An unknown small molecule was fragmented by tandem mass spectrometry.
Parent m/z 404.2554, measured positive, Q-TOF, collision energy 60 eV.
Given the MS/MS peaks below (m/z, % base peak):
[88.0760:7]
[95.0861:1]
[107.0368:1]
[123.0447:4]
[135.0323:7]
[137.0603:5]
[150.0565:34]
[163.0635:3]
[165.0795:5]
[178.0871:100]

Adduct [M+H]+ -> M = 404.2554 - 1.0073 = 403.2481 Da
Of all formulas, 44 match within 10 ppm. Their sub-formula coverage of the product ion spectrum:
C22H33N3O4 +2.5 ppm, 100%
C27H33NO2 -7.5 ppm, 100%
C18H29N9O2 +9.2 ppm, 100%
No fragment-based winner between C22H33N3O4 and C27H33NO2; C22H33N3O4 is assigned (+2.5 ppm, RDBE 8).
How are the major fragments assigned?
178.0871 C10H12NO2+, loss of C12H22N2O2
165.0795 C9H11NO2+, loss of C13H23N2O2
150.0565 C8H8NO2+, loss of C14H26N2O2
135.0323 C7H5NO2+, loss of C15H29N2O2
88.0760 C4H10NO+, loss of C18H24N2O3
These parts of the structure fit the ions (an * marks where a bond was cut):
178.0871 *CN1CCOc2ccc(OC)cc21
165.0795 *N1CCOc2ccc(OC)cc21
150.0565 *Oc1ccc2c(c1)N(*)CCO2
88.0760 *N1CCOCC1
The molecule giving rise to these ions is C1COCCN1C1(CNC(=O)CN2CCOc3ccc(OC)cc32)CCCCC1 (C22H33N3O4).
